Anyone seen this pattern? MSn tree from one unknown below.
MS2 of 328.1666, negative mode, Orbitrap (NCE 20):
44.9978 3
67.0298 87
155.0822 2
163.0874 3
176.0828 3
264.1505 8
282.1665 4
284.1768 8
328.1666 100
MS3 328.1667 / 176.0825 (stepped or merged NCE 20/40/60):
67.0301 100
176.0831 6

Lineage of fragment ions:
C18H22N3O3-, minus C9H12O2 gives C9H10N3O-
{"adduct": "[M-H]-", "formula": "C18H23N3O3", "smiles": "C(=O)(O)c1cnn(CC2CC(O)C(NCc3ccccc3C)C2)c1"}
